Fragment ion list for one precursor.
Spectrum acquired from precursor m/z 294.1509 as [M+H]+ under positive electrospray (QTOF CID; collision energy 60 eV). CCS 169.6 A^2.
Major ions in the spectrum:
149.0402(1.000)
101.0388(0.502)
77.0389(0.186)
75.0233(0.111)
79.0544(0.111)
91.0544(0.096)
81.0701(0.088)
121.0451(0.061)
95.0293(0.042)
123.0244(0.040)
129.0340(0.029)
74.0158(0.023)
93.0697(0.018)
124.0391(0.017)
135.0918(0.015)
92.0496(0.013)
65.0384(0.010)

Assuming [M+H]+, subtracting the adduct gives 294.1509 - 1.0073 = 293.1436 Da for the neutral.
Got 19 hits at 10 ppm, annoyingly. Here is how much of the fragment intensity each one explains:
C16H20FNO3 +3.1 ppm, 99%
C12H19N7S +4.6 ppm, 51%
C14H17F2N5 -5.4 ppm, 55%
C19H19NO2 +7.0 ppm, 95%
C14H20ClN5 +9.9 ppm, 52%
C19H19NO2 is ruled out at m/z 121.0451, a fragment that C16H20FNO3 explains as C8H6F+.
Formula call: C16H20FNO3 | +3.1 ppm | RDBE 7
Breaking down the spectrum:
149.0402 C9H6FO+, loss of C7H15NO2
121.0451 C8H6F+, loss of C8H15NO3
101.0388 C8H5+, loss of C8H16FNO3
91.0544 C7H7+, loss of C9H14FNO3
81.0701 C6H9+, loss of C10H12FNO3
79.0544 C6H7+, loss of C10H14FNO3
77.0389 C6H5+, loss of C10H16FNO3; phenyl
Candidate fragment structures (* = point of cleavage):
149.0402 *Cc1cc2cc(F)ccc2o1
These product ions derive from OCCC1(NCc2cc3cc(F)ccc3o2)CCOCC1, molecular formula C16H20FNO3.
